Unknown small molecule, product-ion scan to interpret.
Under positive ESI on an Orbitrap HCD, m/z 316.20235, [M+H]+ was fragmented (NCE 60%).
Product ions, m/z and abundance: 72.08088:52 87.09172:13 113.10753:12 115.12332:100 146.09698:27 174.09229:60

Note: [M+H]+ assumed; M = 316.20235 - 1.0073 = 315.1951 Da.
5 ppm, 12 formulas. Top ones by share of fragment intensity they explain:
C9H27FN7O2P +0.9 ppm, 100%
C11H25N9S -0.9 ppm, 77%
C18H25N3O2 +1.3 ppm, 100%
C8H23F2N9O2 +2.5 ppm, 100%
C13H26ClN7 +4.0 ppm, 90%
Equal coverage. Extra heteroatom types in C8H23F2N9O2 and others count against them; C18H25N3O2 stands (+1.3 ppm, RDBE 8).
Key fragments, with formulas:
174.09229 C11H12NO+, loss of C7H14N2O
146.09698 C10H12N+, loss of C8H14N2O2
115.12332 C6H15N2+, loss of C12H11NO2
113.10753 C6H13N2+, loss of C12H13NO2
87.09172 C4H11N2+, loss of C14H15NO2
72.08088 C4H10N+, loss of C14H16N2O2
Fragmentation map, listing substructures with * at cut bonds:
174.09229 *Cc1cccc(N2CCCC2=O)c1
115.12332 *N1CCN(CC)CC1
113.10753 *N1CCN(CC)CC1
87.09172 *N1CCN(*)CC1
Compound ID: 1-{3-[2-(4-ethylpiperazin-1-yl)-2-oxoethyl]phenyl}pyrrolidin-2-one; molecular formula C18H25N3O2; SMILES CCN1CCN(C(=O)Cc2cccc(N3CCCC3=O)c2)CC1
